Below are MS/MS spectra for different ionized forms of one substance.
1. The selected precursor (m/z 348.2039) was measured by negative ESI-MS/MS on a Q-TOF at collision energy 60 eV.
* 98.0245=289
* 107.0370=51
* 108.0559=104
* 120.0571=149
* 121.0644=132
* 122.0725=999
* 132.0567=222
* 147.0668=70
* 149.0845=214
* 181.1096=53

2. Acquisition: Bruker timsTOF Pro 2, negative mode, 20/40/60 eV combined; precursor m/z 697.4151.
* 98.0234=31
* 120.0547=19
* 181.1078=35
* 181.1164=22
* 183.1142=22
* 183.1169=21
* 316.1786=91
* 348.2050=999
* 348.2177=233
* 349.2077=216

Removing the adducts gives 349.2112 from 348.2039 as [M-H]-, 349.2112 from 697.4151 as [2M-H]-.
formula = C17H27N5O3
fragments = from the [M-H]- precursor, 149.0845 C7H9N4-, 132.0567 C7H6N3-, 122.0725 C6H8N3-, 120.0571 C6H6N3-, 98.0245 C4H4NO2-
smiles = COC1CC(c2nc(C)n[nH]2)N(C(=O)C2CC(=O)N(C(C)(C)C)C2)C1
